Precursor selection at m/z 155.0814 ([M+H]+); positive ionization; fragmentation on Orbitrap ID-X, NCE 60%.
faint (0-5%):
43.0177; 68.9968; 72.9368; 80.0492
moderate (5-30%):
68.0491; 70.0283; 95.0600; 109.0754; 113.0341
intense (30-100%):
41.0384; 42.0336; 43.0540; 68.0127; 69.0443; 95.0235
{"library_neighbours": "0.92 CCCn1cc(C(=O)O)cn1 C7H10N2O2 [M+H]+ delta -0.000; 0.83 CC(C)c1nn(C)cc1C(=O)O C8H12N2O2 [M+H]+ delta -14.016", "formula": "C7H10N2O2", "smiles": "CC(C)n1cc(C(=O)O)cn1", "name": "1-Isopropyl-1H-pyrazole-4-carboxylic acid"}
